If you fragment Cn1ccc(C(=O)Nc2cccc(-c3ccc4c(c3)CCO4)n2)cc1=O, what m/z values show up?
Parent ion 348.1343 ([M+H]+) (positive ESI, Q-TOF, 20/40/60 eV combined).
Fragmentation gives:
80.050	12
108.045	8
136.040	12
141.071	7
151.055	4
153.058	4
167.073	8
168.081	6
170.061	5
196.076	49
214.089	4
261.103	5
289.097	5
330.124	5
348.135	100
CCS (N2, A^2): 189.4
